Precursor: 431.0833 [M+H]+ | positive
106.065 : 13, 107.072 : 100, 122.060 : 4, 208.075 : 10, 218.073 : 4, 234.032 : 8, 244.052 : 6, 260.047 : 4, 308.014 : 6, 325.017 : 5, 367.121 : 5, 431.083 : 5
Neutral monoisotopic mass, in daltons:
430.0754
Formula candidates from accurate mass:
C20H16F5O3P (+0.7 ppm), C21H19ClN2O4S (+1.4 ppm), C18H23Cl2F3O2S (+2.9 ppm); 164 CHNOPSFCl formulas within 5 ppm
Elemental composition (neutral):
C21H19ClN2O4S
Which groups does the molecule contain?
amide, methoxy, aniline nitrogen, sulfonamide, benzene ring, aryl chloride
Which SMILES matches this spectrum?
COc1ccc(NC(=O)c2ccc(Cl)c(S(=O)(=O)Nc3cccc(C)c3)c2)cc1
Instrument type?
Orbitrap ID-X
Energy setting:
30% (normalized)
